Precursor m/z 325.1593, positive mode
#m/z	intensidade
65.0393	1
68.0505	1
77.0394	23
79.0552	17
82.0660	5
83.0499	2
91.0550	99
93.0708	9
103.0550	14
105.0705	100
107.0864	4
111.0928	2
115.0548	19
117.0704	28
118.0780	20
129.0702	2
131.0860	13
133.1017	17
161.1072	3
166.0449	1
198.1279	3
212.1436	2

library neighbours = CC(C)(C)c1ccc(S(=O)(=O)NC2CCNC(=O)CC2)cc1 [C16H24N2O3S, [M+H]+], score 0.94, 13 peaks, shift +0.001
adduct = [M+H]+
formula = C16H24N2O3S
fragments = 118.0780 C9H10+; 117.0704 C9H9+; 77.0394 C6H5+
rdbe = 6
groups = amide, sulfonamide, benzene ring, pyrrolidine
smiles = CC1CN(S(=O)(=O)c2ccc(C(C)(C)C)cc2)CC1C(N)=O
instrument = Bruker timsTOF Pro 2
collision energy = 60 eV
ccs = 178.8
